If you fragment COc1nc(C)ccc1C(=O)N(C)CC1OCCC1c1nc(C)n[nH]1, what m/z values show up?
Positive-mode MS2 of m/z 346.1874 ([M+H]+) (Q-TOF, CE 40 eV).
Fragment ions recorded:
# m/z,intensidade
92.050,7
94.066,2
120.045,6
136.088,3
150.056,100
166.098,5
CCS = 184.6
